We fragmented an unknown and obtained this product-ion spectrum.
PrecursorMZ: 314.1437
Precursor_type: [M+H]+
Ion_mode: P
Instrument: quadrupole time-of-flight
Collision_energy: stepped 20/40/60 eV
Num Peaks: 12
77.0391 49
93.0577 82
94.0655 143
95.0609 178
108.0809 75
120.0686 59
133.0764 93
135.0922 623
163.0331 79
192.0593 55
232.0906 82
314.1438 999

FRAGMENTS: 135.0922 C8H11N2+; 95.0609 C5H7N2+; 94.0655 C6H8N+
FORMULA: C16H19N5S
RDBE: 10
GROUPS: pyrrolidine, thiophene, pyrazole, pyrimidine
NAME: 4-(1-{5,6-dimethylthieno[2,3-d]pyrimidin-4-yl}pyrrolidin-2-yl)-1-methyl-1H-pyrazole
SMILES: Cc1sc2ncnc(N3CCCC3c3cnn(C)c3)c2c1C
